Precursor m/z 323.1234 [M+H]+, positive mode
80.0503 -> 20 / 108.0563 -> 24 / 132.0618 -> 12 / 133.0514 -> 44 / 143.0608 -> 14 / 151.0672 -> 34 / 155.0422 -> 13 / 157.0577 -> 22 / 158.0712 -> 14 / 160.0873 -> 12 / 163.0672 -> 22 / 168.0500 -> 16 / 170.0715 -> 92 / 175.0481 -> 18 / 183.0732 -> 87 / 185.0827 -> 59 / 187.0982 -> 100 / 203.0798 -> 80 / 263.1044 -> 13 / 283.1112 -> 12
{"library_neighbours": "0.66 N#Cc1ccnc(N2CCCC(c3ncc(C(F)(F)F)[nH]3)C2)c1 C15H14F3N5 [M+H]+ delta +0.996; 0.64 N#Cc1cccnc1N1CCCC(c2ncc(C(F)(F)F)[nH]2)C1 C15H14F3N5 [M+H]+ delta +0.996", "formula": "C14H13F3N6", "fragments": "187.0982 C10H11N4+, 183.0732 C9H9F2N2+, 170.0715 C10H8N3+", "name": "3-{4-[4-(trifluoromethyl)-1H-imidazol-2-yl]piperidin-1-yl}pyrazine-2-carbonitrile", "smiles": "N#Cc1nccnc1N1CCC(c2nc(C(F)(F)F)c[nH]2)CC1", "instrument": "Bruker timsTOF Pro 2", "collision_energy": "40 eV", "ccs": "168.2"}
